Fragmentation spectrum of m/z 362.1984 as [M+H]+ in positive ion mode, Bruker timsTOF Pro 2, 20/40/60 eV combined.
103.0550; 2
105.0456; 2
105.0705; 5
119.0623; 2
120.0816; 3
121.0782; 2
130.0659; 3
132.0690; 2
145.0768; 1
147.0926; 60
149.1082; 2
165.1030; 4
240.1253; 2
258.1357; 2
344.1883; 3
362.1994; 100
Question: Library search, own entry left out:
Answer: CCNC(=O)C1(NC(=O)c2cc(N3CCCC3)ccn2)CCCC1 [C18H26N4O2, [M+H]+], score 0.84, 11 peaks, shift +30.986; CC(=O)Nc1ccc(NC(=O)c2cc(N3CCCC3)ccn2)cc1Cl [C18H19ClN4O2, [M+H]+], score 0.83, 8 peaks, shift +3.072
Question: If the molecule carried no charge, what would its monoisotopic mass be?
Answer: 361.1903
Question: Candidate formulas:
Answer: C21H23N5O (+2.4 ppm), C16H29FN3O3P (-5.4 ppm), C10H25F2N7O5 (+7.2 ppm), C19H33Cl2NO (-7.7 ppm); 41 CHNOPSFCl formulas within 10 ppm
Question: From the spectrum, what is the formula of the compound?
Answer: C21H23N5O
Question: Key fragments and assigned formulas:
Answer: 344.1883 C21H22N5+, 147.0926 C9H11N2+, 105.0705 C8H9+
Question: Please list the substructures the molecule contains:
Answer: amide, benzene ring, pyridine, pyrrolidine, pyrazole
Question: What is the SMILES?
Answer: O=C(Nc1ccnn1CCc1ccccc1)c1cc(N2CCCC2)ccn1
